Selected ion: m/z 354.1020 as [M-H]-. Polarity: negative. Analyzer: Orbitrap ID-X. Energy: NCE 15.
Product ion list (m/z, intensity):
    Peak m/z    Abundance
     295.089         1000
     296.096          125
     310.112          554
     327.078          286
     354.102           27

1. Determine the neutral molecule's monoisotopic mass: 355.1090
2. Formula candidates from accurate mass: C16H21NO6S (+0.9 ppm), C18H18N3O3P (+2.0 ppm), C9H16ClF2N9O2 (+2.6 ppm); 43 CHNOPSFCl formulas within 5 ppm
3. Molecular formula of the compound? C16H21NO6S
4. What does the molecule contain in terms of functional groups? carboxylic acid; methoxy; sulfonamide; benzene ring; piperidine
5. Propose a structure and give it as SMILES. COc1ccc(CC(=O)O)cc1S(=O)(=O)N1CCC2(CCO2)CC1
